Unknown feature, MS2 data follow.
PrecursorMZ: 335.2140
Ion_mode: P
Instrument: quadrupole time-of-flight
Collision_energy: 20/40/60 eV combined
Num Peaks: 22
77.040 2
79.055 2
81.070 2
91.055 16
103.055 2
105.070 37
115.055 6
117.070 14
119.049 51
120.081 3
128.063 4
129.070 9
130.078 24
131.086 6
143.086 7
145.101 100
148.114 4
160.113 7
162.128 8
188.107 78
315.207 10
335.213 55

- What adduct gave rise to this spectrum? [M+H]+
- State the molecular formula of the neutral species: C19H27FN2O2
- What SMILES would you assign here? Cc1ccc(C2CCCN2C(=O)NCC2(CF)CCOCC2)cc1
- So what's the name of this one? N-{[4-(fluoromethyl)oxan-4-yl]methyl}-2-(4-methylphenyl)pyrrolidine-1-carboxamide
